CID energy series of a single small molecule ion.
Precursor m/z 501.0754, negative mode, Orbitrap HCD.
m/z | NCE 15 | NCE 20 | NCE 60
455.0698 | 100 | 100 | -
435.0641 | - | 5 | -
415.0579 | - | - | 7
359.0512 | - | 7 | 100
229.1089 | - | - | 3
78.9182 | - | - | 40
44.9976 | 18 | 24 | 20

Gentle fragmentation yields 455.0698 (C19H19BrF3N4O-) as the main ion, while stronger fragmentation makes 359.0512 (C16H16BrN4O-) the main ion.
- Adduct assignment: [M+HCOO]-
- Anyone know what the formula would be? C19H20BrF3N4O
- Structure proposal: O=C(c1cc2n(n1)C(C(F)(F)F)CC(c1ccc(Br)cc1)N2)N1CCCCC1
